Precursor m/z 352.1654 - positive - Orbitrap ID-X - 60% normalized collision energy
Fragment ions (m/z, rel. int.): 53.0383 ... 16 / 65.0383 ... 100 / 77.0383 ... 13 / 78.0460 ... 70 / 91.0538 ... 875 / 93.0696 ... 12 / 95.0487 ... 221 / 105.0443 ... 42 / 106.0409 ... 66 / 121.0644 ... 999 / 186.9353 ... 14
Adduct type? [M+H]+
Anyone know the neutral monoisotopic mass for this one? 351.1583
Possible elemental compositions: C20H21N3O3 (-0.5 ppm), C12H25N5O5S (+1.4 ppm), C13H21N9OS (-2.4 ppm), C15H30ClN3S2 (+3.3 ppm); 25 CHNOPSFCl formulas within 5 ppm
What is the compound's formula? C20H21N3O3
Compound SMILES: COc1cccc(CN(C)C(=O)c2cc(C3CC3)nc3onc(C)c23)c1
